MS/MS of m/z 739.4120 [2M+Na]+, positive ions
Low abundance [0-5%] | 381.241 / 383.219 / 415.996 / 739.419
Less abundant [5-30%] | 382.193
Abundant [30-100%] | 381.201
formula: C18H26N6O2
instrument: Bruker timsTOF Pro 2
collision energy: 20 eV
ccs: 260.9
